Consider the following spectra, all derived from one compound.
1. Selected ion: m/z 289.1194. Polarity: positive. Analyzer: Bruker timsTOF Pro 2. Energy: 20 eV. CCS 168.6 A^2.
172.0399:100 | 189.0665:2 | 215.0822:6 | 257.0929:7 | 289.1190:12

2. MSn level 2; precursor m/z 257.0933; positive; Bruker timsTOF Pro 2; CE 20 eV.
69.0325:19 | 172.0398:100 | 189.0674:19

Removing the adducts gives 288.1121 from 289.1194 as [M+H]+; 288.1122 from 257.0933 as [M+H-CH3OH]+.
Question: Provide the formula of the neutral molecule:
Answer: C15H16N2O4
Question: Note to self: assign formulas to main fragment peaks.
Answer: from the [M+H-CH3OH]+ precursor, 189.0674 C10H9N2O2+, 172.0398 C10H6NO2+, 69.0325 C4H5O+
Question: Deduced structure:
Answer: COC(=O)CC(C)NC(=O)c1ccc(-c2cnco2)cc1
Question: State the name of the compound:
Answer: methyl 3-{[4-(1,3-oxazol-5-yl)phenyl]formamido}butanoate
